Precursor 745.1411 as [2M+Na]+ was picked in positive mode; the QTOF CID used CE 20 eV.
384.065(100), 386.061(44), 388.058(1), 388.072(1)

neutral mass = 361.0751
formula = C15H20ClNO5S
rdbe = 6
